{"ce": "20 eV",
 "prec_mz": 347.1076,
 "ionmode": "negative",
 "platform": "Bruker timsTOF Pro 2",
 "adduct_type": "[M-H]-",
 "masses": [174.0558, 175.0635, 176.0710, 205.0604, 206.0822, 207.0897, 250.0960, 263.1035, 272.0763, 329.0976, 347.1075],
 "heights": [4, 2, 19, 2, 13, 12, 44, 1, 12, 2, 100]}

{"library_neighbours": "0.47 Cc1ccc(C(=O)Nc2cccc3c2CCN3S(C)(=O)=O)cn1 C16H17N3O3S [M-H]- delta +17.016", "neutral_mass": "348.1144", "formula": "C17H20N2O4S", "fragments": "250.0960 C12H14N2O4-; 206.0822 C11H12NO3-; 176.0710 C10H10NO2-", "smiles": "COCC(C)(NC(=O)c1cccc(OCc2cccs2)c1)C(N)=O"}
